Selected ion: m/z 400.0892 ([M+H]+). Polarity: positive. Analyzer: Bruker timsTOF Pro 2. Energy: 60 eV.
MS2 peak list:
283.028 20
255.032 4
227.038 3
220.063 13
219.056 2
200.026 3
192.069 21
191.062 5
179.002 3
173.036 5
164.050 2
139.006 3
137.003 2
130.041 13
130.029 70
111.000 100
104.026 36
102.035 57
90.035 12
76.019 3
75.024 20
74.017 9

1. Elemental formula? C20H18ClN3O2S
2. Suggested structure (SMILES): O=C(NC1CCSCC1)c1ccccc1-c1nc(-c2cccc(Cl)c2)no1
